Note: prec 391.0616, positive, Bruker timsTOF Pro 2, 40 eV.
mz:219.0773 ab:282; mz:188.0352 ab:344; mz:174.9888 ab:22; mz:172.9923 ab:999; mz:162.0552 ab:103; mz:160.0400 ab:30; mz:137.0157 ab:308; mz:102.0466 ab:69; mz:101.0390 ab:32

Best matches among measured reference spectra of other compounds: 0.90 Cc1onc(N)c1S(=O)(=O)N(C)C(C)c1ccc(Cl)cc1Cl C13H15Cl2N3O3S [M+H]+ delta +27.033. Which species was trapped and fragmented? [M+H]+. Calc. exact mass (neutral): 390.0538. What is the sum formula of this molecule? C19H16Cl2N2O3. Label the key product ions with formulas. 219.0773 C11H11N2O3+, 188.0352 C10H6NO3+, 172.9923 C8H7Cl2+, 162.0552 C9H8NO2+, 137.0157 C8H6Cl+. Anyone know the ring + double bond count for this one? 12. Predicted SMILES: Clc1cc(Cl)ccc1C(C)N(C)C(=O)c1ccc2c(c1)C(=O)N(C)C2=O. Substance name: N-[1-(2,4-dichlorophenyl)ethyl]-N,2-dimethyl-1,3-dioxo-2,3-dihydro-1H-isoindole-5-carboxamide.
